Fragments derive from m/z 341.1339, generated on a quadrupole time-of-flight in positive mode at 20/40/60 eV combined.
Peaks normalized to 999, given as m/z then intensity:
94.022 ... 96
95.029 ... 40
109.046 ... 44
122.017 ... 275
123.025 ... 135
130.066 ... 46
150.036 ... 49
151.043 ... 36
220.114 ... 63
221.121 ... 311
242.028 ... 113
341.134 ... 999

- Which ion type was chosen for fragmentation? [M+H]+
- Predicted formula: C16H21FN2O3S
- Functional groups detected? amide; sulfonamide; benzene ring; aryl fluoride
- Deduced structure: O=C(c1ccc(F)c(S(=O)(=O)NC2CC2)c1)N1CCCCCC1
